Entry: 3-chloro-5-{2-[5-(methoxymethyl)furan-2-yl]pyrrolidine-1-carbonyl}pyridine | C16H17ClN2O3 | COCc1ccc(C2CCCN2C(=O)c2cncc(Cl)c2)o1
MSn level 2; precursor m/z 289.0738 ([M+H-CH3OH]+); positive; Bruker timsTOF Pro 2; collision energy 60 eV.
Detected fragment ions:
- minor, <5%: 80.0507 [C5H6N+]
- moderate, 5-30%: 91.0552 [C7H7+], 77.0400 [C6H5+], 107.0506 [C7H7O+], 81.0698 [C6H9+], 105.0694 [C8H9+], 84.9860, 78.0353 [C5H4N+], 79.0558 [C6H7+]
- major, >30%: 111.9959 [C5H3ClN+], 76.0187 [C5H2N+], 120.0813 [C8H10N+]
